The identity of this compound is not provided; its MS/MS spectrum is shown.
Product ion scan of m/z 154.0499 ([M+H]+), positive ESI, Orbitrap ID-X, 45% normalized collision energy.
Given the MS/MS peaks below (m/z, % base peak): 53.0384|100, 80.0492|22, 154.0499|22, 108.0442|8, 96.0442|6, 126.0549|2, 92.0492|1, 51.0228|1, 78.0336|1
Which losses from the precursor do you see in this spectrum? CH2O2 (formic acid (or H2O + CO)) to 108.0442. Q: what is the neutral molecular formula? C7H7NO3. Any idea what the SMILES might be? O=C(O)c1coc(C2CC2)n1.
